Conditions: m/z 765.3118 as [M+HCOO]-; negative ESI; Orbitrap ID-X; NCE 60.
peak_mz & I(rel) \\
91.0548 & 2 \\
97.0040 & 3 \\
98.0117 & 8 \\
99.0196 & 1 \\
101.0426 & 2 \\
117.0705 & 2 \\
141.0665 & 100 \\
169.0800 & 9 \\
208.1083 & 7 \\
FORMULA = C37H48N6O5S2
PRECURSOR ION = C38H49N6O7S2-
RDBE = 17
CLASS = Organic acids and derivatives > Carboxylic acids and derivatives > Amino acids, peptides, and analogues
SMILES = CC(C)c1nc(CN(C)C(=O)NC(C(=O)NC(Cc2ccccc2)CC(O)C(Cc2ccccc2)NC(=O)OCc2cncs2)C(C)C)cs1
NAME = ritonavir
